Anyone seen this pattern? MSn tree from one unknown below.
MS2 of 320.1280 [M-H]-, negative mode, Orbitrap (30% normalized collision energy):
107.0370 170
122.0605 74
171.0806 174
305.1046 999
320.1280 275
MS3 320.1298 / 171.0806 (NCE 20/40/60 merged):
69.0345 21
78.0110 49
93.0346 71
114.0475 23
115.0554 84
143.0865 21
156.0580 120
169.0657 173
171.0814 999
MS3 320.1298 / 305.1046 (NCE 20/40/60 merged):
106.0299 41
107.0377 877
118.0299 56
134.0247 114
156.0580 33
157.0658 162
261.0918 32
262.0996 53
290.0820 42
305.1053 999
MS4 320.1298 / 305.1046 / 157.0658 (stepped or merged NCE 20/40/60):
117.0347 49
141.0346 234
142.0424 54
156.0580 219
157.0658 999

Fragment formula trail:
C20H18NO3-, minus C8H7NO2 gives C12H11O-
C20H18NO3-, minus CH3 gives C19H15NO3-, minus C8H6NO2 gives C11H9O-
1. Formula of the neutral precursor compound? C20H19NO3
2. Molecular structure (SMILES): CCc1oc(-c2ccccc2)cc1C(=O)Nc1ccc(OC)cc1
